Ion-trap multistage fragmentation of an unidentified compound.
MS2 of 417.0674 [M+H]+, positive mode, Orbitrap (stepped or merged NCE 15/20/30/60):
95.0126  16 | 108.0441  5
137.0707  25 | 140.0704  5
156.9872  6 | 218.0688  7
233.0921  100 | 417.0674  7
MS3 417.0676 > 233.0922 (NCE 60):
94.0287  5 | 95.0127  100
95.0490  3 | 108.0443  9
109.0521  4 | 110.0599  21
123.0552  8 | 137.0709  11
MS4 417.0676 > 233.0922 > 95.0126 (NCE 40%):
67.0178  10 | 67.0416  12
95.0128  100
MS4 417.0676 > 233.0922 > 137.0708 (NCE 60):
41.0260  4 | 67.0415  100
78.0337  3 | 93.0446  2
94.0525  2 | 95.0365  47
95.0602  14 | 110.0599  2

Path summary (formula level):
C20H18ClN2O4S+ -(C8H5ClOS)-> C12H13N2O3+ -(C7H10N2O)-> C5H3O2+
C20H18ClN2O4S+ -(C8H5ClOS)-> C12H13N2O3+ -(C5H4O2)-> C7H9N2O+
What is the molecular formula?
C20H17ClN2O4S
Candidate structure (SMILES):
COc1ccc(NC(=O)c2ccco2)cc1NC(=O)CSc1ccc(Cl)cc1
